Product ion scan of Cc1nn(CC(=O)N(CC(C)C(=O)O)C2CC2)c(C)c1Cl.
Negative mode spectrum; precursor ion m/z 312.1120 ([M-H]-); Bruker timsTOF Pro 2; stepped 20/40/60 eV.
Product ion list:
HIGH (above 30% of base peak) at m/z 226.075 142.088.
MID (5-30%) at m/z 312.111 143.038 129.023.
LOW (below 5%) at m/z 114.057 73.029 87.045.
CCS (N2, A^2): 175.8
